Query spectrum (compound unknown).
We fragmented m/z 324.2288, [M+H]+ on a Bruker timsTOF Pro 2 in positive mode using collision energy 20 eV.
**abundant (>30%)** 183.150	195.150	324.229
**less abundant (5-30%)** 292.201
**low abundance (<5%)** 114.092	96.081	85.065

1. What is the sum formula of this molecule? C17H29N3O3
2. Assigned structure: COC1(C(=O)N2CCCC(N3CCCCC3=O)C2)CCNCC1
